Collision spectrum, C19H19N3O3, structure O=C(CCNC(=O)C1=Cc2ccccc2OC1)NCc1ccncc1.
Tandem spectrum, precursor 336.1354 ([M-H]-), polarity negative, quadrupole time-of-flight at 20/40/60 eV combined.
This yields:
mz 78.035 ab 170 annotation C5H4N-; mz 92.052 ab 58 annotation C6H6N-; mz 103.055 ab 56 annotation C8H7-
mz 107.062 ab 38 annotation C6H7N2-; mz 130.043 ab 40; mz 131.051 ab 999 annotation C9H7O-
mz 133.040 ab 41 annotation C7H5N2O-; mz 149.072 ab 356 annotation C8H9N2O-; mz 161.072 ab 563 annotation C9H9N2O-
mz 174.056 ab 467 annotation C10H8NO2-; mz 204.079 ab 132 annotation C10H10N3O2-; mz 336.136 ab 977 annotation C19H18N3O3-
